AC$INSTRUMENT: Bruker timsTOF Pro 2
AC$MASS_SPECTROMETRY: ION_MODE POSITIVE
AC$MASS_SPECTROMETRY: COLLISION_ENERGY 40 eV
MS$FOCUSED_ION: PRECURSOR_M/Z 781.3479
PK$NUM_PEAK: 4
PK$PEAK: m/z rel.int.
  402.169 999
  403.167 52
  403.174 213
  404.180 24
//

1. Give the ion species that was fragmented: [2M+Na]+
2. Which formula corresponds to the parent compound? C23H25NO4
